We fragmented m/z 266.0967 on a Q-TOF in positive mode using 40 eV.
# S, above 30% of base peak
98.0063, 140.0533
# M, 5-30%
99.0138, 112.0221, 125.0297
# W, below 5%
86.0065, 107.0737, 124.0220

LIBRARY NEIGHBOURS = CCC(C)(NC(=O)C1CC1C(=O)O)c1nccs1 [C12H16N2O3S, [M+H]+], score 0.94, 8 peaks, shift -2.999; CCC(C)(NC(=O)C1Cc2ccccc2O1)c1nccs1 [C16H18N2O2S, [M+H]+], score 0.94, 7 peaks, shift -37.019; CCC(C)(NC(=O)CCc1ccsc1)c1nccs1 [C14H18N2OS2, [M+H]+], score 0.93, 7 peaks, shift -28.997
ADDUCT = [M+H]+
FORMULA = C12H15N3O2S
PRECURSOR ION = C12H16N3O2S+
RDBE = 7
SMILES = CCC(C)(NC(=O)c1cc(C)no1)c1nccs1
